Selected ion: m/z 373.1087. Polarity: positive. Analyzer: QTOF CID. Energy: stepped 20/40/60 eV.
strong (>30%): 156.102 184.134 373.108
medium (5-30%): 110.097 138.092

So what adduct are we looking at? [M+H]+. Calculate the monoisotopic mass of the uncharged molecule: 372.1007. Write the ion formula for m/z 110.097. C7H12N+. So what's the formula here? C17H22Cl2N2O3. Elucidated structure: CCOC(=O)C1CCCN(C(C)C(=O)Nc2cc(Cl)ccc2Cl)C1.
